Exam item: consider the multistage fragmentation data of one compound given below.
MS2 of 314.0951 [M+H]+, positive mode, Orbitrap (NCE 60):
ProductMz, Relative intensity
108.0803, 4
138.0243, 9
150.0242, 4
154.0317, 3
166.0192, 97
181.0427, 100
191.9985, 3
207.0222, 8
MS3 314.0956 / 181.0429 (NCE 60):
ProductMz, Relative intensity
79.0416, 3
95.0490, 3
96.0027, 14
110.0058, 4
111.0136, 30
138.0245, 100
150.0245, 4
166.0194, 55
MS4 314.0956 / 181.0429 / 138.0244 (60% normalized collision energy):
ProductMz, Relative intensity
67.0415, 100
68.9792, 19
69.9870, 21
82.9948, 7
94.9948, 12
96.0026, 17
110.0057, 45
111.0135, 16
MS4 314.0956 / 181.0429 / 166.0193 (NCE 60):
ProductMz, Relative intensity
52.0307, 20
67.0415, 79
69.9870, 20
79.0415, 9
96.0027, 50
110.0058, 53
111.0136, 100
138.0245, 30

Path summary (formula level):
C16H16N3O2S+, minus C8H7NO gives C8H9N2OS+, minus C2H3O gives C6H6N2S+
C16H16N3O2S+, minus C8H7NO gives C8H9N2OS+, minus CH3 gives C7H6N2OS+
Provide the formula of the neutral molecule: C16H15N3O2S
Write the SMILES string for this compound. COc1ccc2nc(NC(=O)Nc3cccc(C)c3)sc2c1
